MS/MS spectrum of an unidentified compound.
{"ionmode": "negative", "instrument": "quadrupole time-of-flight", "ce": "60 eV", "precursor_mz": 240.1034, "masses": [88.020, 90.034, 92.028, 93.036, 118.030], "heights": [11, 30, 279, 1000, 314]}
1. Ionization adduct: [M-H]-
2. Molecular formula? C15H15NO2
3. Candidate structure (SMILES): Cc1ccc(CNC(=O)c2cccc(O)c2)cc1
